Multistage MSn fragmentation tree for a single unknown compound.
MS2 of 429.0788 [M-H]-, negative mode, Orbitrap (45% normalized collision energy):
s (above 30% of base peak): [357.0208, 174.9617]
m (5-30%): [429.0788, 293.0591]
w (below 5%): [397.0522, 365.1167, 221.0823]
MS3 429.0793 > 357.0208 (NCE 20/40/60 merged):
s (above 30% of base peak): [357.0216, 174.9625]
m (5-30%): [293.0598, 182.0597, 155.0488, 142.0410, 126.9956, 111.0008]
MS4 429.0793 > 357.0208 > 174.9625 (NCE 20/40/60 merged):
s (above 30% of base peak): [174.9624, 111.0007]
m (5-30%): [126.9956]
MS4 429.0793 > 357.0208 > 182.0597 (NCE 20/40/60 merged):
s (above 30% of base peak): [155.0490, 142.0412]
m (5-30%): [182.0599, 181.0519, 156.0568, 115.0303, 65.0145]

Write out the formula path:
C20H18ClN4O3S- -(C4H8O)-> C16H10ClN4O2S- -(C10H6N4)-> C6H4ClO2S-
C20H18ClN4O3S- -(C4H8O)-> C16H10ClN4O2S- -(C6H4ClO2S)-> C10H6N4-
formula: C20H19ClN4O3S
smiles: COCCCn1c(N)c(S(=O)(=O)c2ccc(Cl)cc2)c2nc3ccccc3nc21
